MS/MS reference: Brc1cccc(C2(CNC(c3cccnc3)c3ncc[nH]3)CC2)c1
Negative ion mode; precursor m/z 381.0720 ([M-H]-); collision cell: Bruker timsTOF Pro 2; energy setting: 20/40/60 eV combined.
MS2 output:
peaks <- data.frame(mz = c(78.919, 156.059, 157.065, 185.082, 381.073),
  rel = c(32, 3, 75, 6, 100),
  label = c("Br-", "C9H6N3-", "C9H7N3-", "C10H9N4-", "C19H18BrN4-"))
Collision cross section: 187.9
